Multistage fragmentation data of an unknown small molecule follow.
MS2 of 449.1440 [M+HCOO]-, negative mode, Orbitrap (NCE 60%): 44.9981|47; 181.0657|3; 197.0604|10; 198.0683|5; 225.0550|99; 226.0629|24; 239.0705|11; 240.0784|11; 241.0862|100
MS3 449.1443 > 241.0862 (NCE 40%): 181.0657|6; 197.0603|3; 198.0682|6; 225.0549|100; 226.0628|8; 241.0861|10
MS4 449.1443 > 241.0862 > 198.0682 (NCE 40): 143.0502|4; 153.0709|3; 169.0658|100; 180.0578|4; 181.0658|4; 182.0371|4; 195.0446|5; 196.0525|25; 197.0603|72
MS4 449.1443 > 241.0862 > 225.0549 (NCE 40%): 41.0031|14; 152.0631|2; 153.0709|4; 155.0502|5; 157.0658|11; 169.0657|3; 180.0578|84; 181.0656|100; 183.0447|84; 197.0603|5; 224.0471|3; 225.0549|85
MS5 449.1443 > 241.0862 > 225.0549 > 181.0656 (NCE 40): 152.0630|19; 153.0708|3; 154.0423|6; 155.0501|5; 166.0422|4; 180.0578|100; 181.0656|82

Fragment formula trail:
C22H25O10- -(C7H12O7)-> C15H13O3- -(C2H3O)-> C13H10O2-
C22H25O10- -(C7H12O7)-> C15H13O3- -(CH4)-> C14H9O3- -(CO2)-> C13H9O-
What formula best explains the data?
C21H24O8
Predicted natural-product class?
Shikimates and Phenylpropanoids; Stilbenoids
Output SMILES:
COc1cc(O)cc(C=Cc2ccc(OC3OC(CO)C(O)C(O)C3O)cc2)c1
Compound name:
Pinostilbenoside
Natural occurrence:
Pinus sibirica, Pinus sylvestris
